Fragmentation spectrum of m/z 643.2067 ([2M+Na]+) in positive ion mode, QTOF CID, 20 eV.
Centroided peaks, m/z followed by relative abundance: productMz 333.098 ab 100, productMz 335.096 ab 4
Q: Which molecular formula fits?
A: C15H19ClN2O3
Q: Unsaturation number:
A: 7
